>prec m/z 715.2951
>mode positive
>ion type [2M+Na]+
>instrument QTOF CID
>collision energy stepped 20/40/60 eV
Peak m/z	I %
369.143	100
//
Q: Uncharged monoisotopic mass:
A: 346.1529
Q: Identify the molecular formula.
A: C18H22N2O5
Q: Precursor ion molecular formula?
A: C36H44N4NaO10+
Q: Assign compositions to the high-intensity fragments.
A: 369.143 C18H22N2NaO5+
